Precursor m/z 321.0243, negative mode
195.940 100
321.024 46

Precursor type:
[M-H]-
Theoretical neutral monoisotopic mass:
322.0317
Predicted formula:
C14H15BrN2O2
Loss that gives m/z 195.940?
C7H11NO
Which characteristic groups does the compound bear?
amide; benzene ring; aryl bromide
Can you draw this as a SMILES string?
CC(C(=O)NCc1nc2cc(Br)ccc2o1)C1CC1
Chemical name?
N-[(5-bromo-1,3-benzoxazol-2-yl)methyl]-2-cyclopropylpropanamide
Instrument:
Bruker timsTOF Pro 2
CE:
20 eV
CCS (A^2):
170.7
